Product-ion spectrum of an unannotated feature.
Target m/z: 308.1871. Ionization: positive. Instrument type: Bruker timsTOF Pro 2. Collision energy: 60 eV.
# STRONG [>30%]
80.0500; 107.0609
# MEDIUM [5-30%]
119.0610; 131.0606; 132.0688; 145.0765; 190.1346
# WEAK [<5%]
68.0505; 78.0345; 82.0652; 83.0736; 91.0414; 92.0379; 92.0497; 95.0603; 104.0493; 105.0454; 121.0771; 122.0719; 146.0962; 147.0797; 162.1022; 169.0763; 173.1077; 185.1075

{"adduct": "[M+H]+", "neutral_mass": "307.1797", "formula": "C18H21N5", "rdbe": "11", "smiles": "c12ccccc1[nH]c(C1CCCCN1Cc1ccnc(N)c1)n2"}
